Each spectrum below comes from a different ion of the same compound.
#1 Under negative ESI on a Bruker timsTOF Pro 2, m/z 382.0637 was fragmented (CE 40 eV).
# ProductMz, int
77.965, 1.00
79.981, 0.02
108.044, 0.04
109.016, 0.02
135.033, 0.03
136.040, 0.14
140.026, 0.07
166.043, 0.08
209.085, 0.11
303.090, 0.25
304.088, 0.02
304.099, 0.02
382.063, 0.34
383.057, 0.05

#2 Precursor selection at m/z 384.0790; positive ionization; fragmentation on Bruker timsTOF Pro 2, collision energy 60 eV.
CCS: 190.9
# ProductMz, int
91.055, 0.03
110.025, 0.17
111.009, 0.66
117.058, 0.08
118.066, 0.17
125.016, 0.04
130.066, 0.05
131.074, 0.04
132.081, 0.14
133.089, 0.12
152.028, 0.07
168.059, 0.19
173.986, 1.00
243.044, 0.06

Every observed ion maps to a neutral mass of 383.0710 from 382.0637 as [M-H]-, 383.0717 from 384.0790 as [M+H]+.
1. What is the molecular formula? C16H18ClN3O4S
2. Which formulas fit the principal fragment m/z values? from the [M-H]- precursor, 303.090 C16H16ClN2O2-, 209.085 C11H14ClN2-, 166.043 C9H9ClN-, 136.040 C7H6NO2-, 77.965 NO2S-
3. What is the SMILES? Cc1ccc(Cl)cc1N1CCN(C(=O)c2ccc(S(N)(=O)=O)o2)CC1
